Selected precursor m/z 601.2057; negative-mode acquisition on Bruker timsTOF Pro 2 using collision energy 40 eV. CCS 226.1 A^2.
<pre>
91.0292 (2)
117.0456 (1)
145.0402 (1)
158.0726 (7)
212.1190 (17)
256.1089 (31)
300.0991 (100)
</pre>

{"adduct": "[2M-H]-", "formula": "C15H15N3O4", "smiles": "O=C(O)C1CCCN(C(=O)c2cnc3ccccn3c2=O)C1"}
